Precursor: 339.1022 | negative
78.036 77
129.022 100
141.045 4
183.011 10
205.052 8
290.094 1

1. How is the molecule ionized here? [M-H]-
2. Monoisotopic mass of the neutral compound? 340.1091
3. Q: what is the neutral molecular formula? C18H17ClN4O
4. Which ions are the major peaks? 129.022 C5H6ClN2-, 78.036 C5H4N-
5. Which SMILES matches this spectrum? Cc1nn(-c2ccc(C(=O)NCc3ccncc3)cc2)c(C)c1Cl
6. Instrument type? Bruker timsTOF Pro 2
7. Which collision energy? 60 eV
8. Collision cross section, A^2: 192.6
